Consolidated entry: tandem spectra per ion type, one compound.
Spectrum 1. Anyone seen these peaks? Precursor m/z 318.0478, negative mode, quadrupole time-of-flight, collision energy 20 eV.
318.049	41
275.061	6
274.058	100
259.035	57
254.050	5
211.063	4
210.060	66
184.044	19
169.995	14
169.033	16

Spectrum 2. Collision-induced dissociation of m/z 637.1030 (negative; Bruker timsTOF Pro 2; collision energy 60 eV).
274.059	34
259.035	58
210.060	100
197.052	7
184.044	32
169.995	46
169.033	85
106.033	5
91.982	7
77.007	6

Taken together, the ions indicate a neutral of 319.0551 from 318.0478 as [M-H]-, 319.0551 from 637.1030 as [2M-H]-.
1. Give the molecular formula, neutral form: C12H17NO5S2
2. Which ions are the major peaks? from the [M-H]- precursor, 274.058 C11H16NO3S2-; 259.035 C10H13NO3S2-; 210.060 C10H12NO2S-; 184.044 C8H10NO2S-; 169.033 C8H9O2S-
3. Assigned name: 3-[(2-methanesulfinylethyl)sulfamoyl]-2,6-dimethylbenzoic acid
4. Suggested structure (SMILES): Cc1ccc(S(=O)(=O)NCCS(C)=O)c(C)c1C(=O)O
